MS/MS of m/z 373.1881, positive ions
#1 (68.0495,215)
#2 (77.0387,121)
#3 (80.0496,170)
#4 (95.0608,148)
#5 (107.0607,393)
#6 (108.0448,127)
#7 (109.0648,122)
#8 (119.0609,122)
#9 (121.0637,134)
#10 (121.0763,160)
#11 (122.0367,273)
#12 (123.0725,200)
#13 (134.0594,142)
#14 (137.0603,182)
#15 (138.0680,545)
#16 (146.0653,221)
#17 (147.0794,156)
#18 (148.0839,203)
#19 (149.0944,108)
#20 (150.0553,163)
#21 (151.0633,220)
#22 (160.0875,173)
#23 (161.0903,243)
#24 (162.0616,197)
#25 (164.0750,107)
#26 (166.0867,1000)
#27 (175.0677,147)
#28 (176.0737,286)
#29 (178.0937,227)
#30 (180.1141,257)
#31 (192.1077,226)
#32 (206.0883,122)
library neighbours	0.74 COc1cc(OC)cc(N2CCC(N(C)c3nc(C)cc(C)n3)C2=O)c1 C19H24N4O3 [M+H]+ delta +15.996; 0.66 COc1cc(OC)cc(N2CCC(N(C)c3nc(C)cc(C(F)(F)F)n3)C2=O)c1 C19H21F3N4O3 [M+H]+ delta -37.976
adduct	[M+H]+
candidate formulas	C15H31F2N2O2PS (-1.0 ppm), C19H24N4O4 (+2.9 ppm), C17H24N8S (-9.8 ppm); 70 CHNOPSFCl formulas within 10 ppm
formula	C19H24N4O4
groups	lactam, methoxy, benzene ring, pyrimidine
smiles	COCc1cc(N(C)C2CCN(c3cc(OC)cc(OC)c3)C2=O)ncn1
instrument	Bruker timsTOF Pro 2
collision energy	60 eV
ccs	199.3
